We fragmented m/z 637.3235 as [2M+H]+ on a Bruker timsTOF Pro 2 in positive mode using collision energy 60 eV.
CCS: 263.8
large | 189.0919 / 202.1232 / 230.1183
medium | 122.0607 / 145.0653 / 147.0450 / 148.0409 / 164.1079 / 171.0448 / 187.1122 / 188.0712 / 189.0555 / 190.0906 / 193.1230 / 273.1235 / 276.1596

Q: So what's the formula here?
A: C17H22N2O4
Q: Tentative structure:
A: CCCOc1ccc(C2NC(=O)NC(C)=C2C(=O)OCC)cc1
